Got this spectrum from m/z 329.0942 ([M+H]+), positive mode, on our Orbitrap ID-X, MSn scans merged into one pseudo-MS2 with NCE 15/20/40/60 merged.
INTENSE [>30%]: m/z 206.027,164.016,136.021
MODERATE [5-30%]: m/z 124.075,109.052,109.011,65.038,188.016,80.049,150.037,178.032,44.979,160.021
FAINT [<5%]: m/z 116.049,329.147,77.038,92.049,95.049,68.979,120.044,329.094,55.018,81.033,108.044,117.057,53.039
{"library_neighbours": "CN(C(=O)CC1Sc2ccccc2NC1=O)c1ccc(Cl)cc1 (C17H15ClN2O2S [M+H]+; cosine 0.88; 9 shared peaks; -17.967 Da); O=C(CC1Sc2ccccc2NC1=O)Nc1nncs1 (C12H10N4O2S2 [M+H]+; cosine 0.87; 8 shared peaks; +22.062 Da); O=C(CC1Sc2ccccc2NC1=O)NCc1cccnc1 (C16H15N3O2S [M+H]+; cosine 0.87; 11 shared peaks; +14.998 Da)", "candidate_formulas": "C16H18ClFO4 (-2.6 ppm), C15H15F3N2OS (+3.7 ppm), C17H16N2O3S (-3.8 ppm); 42 CHNOPSFCl formulas within 5 ppm", "formula": "C17H16N2O3S", "smiles": "COc1ccccc1NC(=O)CC1Sc2ccccc2NC1=O", "name": "N-(2-methoxyphenyl)-2-(3-oxo-3,4-dihydro-2H-1,4-benzothiazin-2-yl)acetamide"}
